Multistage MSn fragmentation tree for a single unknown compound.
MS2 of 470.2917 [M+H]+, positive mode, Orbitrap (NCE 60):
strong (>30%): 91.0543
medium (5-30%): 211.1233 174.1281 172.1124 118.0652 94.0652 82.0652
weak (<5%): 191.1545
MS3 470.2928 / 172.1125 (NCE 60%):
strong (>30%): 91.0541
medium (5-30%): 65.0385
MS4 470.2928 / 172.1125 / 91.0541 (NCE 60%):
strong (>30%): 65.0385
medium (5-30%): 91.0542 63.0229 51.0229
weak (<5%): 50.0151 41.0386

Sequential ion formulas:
C29H36N5O+, minus C17H22N4O gives C12H14N+, minus C5H7N gives C7H7+
{"formula": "C29H35N5O", "class": "Benzylpiperidines", "smiles": "Cc1ccc(-n2cc(C3=CCN(CC(=O)NC4CCN(Cc5ccccc5)CC4)CC3)cn2)cc1", "name": "N-(1-BENZYLPIPERIDIN-4-YL)-2-{4-[1-(4-METHYLPHENYL)-1H-PYRAZOL-4-YL]-1,2,3,6-TETRAHYDROPYRIDIN-1-YL}ACETAMIDE"}
